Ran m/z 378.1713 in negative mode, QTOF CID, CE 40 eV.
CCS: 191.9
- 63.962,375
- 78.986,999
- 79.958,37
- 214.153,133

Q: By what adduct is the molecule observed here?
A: [M+HCOO]-
Q: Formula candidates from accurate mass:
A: C12H21F2N7O2 (+1.9 ppm), C14H27N3O4S (+2.6 ppm), C11H25F2N3O6 (+5.9 ppm); 33 CHNOPSFCl formulas within 10 ppm
Q: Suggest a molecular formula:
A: C14H27N3O4S
Q: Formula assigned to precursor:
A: C15H28N3O6S-
Q: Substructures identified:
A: sulfone, tertiary amine, urea, morpholine
Q: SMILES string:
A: CC1CN(C(C)CNC(=O)NC2CCS(=O)(=O)C2)CC(C)O1
